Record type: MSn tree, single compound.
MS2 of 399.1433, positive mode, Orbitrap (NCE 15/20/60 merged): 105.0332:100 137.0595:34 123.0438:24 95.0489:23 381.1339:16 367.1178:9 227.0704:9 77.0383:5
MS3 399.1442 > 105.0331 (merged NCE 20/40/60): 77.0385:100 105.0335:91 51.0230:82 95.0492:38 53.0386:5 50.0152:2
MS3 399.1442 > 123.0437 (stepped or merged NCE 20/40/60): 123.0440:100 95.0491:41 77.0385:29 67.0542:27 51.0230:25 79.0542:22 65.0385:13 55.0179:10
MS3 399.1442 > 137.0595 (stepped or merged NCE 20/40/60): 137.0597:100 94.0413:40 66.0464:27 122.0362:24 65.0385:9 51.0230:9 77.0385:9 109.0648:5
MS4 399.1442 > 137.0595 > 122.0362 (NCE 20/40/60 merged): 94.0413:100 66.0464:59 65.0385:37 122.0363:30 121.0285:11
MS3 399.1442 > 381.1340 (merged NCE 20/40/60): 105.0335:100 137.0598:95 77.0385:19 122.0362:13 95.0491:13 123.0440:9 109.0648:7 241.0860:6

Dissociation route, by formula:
C22H23O7+ -(C15H18O6)-> C7H5O+
C22H23O7+ -(C15H16O5)-> C7H7O2+
C22H23O7+ -(C14H14O5)-> C8H9O2+ -(CH3)-> C7H6O2+
C22H23O7+ -(H2O)-> C22H21O6+
Which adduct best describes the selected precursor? [M+H]+
What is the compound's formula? C22H22O7
Superclass/class: Benzoic acids and derivatives
Tentative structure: COC1C=C(COC(=O)c2ccccc2)C(O)C(OC(=O)c2ccccc2)C1O
